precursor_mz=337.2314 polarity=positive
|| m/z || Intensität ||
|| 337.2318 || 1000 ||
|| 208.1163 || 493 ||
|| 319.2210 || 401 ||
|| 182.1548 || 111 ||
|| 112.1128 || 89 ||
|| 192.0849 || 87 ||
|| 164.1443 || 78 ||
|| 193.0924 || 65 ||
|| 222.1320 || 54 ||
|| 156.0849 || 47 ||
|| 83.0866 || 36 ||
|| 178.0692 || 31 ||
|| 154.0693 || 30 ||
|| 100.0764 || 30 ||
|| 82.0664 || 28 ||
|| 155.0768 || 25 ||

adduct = [M+H]+
candidate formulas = C19H32N2OS (+1.8 ppm), C17H37O2PS (-3.2 ppm), C24H29F (-3.6 ppm), C15H32N2O6 (-5.7 ppm), C11H29ClN10 (-7.1 ppm); 19 CHNOPSFCl formulas within 10 ppm
formula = C19H32N2OS
fragments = 319.2210 C19H31N2S+; 222.1320 C13H20NS+; 208.1163 C12H18NS+; 193.0924 C11H15NS+; 192.0849 C11H14NS+; 182.1548 C11H20NO+; 164.1443 C11H18N+; 112.1128 C7H14N+
smiles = CC(C)(C)c1csc(CC2(O)CCN(CC3CCCC3)CC2)n1
instrument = Bruker timsTOF Pro 2
collision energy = 20/40/60 eV combined
ccs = 187.0
